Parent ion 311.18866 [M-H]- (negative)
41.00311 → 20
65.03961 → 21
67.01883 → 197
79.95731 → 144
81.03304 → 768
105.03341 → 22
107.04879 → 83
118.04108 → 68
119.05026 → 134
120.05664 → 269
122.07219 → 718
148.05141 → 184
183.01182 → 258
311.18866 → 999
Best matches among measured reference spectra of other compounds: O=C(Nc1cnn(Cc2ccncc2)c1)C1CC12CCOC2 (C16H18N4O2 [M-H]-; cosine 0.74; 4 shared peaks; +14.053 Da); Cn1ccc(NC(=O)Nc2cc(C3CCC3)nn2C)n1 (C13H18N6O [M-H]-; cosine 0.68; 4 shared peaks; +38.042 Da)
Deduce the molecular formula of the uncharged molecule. C18H24N4O
Proposed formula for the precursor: C18H23N4O-
MS2 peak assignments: 122.07219 C6H8N3-; 120.05664 C6H6N3-; 81.03304 C3H3N3-
Double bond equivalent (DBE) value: 9
Functional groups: amide; benzene ring
Give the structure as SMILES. CC(C)CC(NC(=O)C1CCn2ncnc2C1)c1ccccc1
Which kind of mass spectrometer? Orbitrap ID-X, MSn scans merged into one pseudo-MS2
CE: stepped or merged NCE 20/40/45/60
